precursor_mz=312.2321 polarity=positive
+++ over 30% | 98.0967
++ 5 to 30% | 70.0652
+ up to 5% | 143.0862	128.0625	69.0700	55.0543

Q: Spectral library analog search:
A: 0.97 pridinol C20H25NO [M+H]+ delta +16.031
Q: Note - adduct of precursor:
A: [M+H]+
Q: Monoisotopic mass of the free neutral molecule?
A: 311.2249
Q: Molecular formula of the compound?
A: C21H29NO
Q: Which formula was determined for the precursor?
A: C21H30NO+
Q: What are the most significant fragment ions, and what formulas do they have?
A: 98.0967 C6H12N+, 70.0652 C4H8N+, 55.0543 C4H7+
Q: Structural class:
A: Organic nitrogen compounds > Organonitrogen compounds > Amines
Q: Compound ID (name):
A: biperiden
Q: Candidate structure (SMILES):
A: OC(CCN1CCCCC1)(c1ccccc1)C1CC2C=CC1C2
Q: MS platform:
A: Orbitrap ID-X
Q: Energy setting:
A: NCE 60%
